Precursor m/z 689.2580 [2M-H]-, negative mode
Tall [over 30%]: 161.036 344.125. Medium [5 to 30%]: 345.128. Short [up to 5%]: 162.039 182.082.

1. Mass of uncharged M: 345.1325
2. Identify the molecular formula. C17H19N3O5
3. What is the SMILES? O=C(O)CC1CCCN1C(=O)CCn1c(=O)[nH]c(=O)c2ccccc21
4. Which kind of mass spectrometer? Bruker timsTOF Pro 2
5. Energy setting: 20 eV
6. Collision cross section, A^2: 242.9
